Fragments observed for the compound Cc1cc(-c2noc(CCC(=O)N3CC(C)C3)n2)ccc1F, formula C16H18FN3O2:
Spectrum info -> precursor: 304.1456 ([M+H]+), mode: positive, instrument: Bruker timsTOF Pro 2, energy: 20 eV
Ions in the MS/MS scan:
peak 84.0456 82 C4H6NO+
peak 100.0402 193
peak 112.0403 288
peak 154.0867 999
peak 205.0779 31 C11H10FN2O+
peak 233.0726 38 C12H10FN2O2+
peak 304.1470 162 C16H19FN3O2+
CCS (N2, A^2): 175.2
